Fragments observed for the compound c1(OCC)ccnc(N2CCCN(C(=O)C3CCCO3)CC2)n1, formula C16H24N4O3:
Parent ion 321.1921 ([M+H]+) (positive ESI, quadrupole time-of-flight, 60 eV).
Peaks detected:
Tall, over 30%: 124.0514 [C5H6N3O+] / 138.0671 [C6H8N3O+] / 152.0827 [C7H10N3O+] | Medium, 5 to 30%: 71.0497 [C4H7O+] / 82.0294 [C4H4NO+] / 95.0245 [C4H3N2O+] / 96.0450 [C5H6NO+] / 136.0519 [C6H6N3O+] / 150.0675 [C7H8N3O+] / 164.0830 [C8H10N3O+] / 178.0984 [C9H12N3O+] / 180.1148 [C9H14N3O+]
Ion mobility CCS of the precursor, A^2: 167.8
